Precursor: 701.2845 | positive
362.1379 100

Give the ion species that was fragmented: [2M+Na]+. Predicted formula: C20H21NO4. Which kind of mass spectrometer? Bruker timsTOF Pro 2. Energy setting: stepped 20/40/60 eV. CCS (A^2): 255.2.
